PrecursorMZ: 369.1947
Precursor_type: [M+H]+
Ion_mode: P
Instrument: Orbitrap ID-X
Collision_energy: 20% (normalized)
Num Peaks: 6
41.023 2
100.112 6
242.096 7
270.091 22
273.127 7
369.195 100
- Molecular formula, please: C17H28N4O3S
- Best-matching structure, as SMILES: CCn1cnc(S(=O)(=O)N2CCC(C(=O)N3CCC(C)CC3)CC2)c1
